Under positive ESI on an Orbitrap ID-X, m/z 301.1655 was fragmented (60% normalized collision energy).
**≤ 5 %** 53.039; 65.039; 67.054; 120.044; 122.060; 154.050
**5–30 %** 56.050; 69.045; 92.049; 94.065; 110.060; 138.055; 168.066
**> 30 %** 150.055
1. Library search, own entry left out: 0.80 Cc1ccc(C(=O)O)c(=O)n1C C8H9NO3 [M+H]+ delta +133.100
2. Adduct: [M+H]+
3. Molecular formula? C16H20N4O2
4. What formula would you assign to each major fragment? 150.055 C8H8NO2+; 138.055 C7H8NO2+; 110.060 C6H8NO+; 94.065 C6H8N+; 92.049 C6H6N+
5. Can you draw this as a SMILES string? COc1nc(C)ccc1C(=O)N1CCC(n2ccnc2)CC1
